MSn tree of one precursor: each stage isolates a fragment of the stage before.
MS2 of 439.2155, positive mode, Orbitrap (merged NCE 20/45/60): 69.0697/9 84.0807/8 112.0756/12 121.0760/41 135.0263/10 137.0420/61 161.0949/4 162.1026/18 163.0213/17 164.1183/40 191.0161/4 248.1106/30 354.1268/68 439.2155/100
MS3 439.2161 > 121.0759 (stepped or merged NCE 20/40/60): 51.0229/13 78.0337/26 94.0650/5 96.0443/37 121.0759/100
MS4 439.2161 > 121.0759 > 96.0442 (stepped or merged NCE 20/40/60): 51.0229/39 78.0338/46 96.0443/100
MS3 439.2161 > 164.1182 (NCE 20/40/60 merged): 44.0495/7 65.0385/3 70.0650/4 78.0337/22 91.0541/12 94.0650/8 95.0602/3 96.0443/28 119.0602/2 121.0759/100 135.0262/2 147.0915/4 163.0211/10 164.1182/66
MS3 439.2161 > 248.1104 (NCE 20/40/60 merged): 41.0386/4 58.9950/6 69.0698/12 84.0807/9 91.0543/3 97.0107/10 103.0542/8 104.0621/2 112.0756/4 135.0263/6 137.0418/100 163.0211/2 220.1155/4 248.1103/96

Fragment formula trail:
C24H31N4O2S+ -(C17H22N2O2S)-> C7H9N2+
C24H31N4O2S+ -(C15H17NO2S)-> C9H14N3+
C24H31N4O2S+ -(C10H13N3O)-> C14H18NOS+
Q: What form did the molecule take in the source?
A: [M+H]+
Q: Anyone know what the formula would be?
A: C24H30N4O2S
Q: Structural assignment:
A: O=C(c1cc2c(s1)CCC(C(=O)N1CCN(c3ccccn3)CC1)C2)N1CCCCC1
Q: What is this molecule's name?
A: 1-[2-(PIPERIDINE-1-CARBONYL)-4,5,6,7-TETRAHYDRO-1-BENZOTHIOPHENE-5-CARBONYL]-4-(PYRIDIN-2-YL)PIPERAZINE
